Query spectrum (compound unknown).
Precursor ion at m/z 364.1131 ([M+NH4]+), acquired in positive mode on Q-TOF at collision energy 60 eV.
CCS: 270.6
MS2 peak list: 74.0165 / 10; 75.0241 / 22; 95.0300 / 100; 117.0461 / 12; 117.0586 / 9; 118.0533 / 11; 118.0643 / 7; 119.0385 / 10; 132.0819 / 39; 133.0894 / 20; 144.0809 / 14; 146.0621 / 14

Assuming [M+NH4]+, what neutral mass results? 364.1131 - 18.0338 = 346.0793 Da.
Elemental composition C17H15FN2O3S (+1.5 ppm, RDBE 11), picked from 113 formulas within 10 ppm.
Fragment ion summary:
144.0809 C10H10N+, loss of C7H9FN2O3S
95.0300 C6H4F+, loss of C11H15N3O3S
Likely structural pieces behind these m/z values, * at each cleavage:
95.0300 *c1ccc(F)cc1
Verdict: 2-cyano-N-[4-(4-fluorobenzenesulfonyl)phenyl]-2,2-dimethylacetamide, formula C17H15FN2O3S, SMILES CC(C)(C#N)C(=O)Nc1ccc(S(=O)(=O)c2ccc(F)cc2)cc1.
